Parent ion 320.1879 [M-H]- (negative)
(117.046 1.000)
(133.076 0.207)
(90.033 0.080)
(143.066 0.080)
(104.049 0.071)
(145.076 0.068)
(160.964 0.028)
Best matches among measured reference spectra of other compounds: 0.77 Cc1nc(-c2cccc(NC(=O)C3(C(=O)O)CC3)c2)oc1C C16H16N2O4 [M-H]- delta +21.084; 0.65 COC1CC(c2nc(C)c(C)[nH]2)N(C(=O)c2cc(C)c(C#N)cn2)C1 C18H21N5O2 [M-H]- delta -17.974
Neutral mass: 321.1953
Which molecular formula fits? C19H23N5
Product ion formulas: 133.076 C8H9N2-, 117.046 C7H5N2-, 90.033 C6H4N-
Which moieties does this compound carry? tertiary amine; pyridine; pyrrolidine; imidazole
Structure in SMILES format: c1cc(CN2CCCC2c2nc3c([nH]2)CCCC3)n2ccnc2c1
MS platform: Bruker timsTOF Pro 2
Energy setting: 60 eV
CCS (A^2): 182.0
